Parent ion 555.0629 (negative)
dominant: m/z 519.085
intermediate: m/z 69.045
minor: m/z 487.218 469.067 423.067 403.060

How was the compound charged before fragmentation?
[M+Cl]-
Possible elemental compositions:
C21H18ClF5N4O4 (-0.3 ppm), C24H20ClF3N4O2S (-2.4 ppm), C22H23ClF2O10 (-2.5 ppm); 325 CHNOPSFCl formulas within 5 ppm
What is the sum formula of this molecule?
C21H18ClF5N4O4
Class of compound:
Benzenoids > Benzene and substituted derivatives > Anilides
Write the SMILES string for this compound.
CCn1c(CO)nn(-c2cc(OC(C)C(F)(F)F)c(C(=O)Nc3c(F)cccc3Cl)cc2F)c1=O
Which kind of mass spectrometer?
Orbitrap ID-X
CE:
NCE 20%
